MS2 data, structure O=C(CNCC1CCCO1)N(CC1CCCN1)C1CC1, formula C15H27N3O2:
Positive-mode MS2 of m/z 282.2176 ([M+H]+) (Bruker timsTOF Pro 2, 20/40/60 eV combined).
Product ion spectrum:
70.0651 41 C4H8N+
82.0650 4 C5H8N+
83.0483 4 C5H7O+
84.0813 50 C5H10N+
86.0958 3 C5H12N+
108.0813 3 C7H10N+
110.0971 6 C7H12N+
112.0752 70 C6H10NO+
114.0920 44 C6H12NO+
141.1396 28 C8H17N2+
151.1246 34 C9H15N2+
153.1383 5 C9H17N2+
154.1253 6
156.1361 4
181.1337 73 C10H17N2O+
182.1158 5 C10H16NO2+
225.1563 8
264.2075 100 C15H26N3O+
282.2174 90 C15H28N3O2+
Collision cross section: 169.1
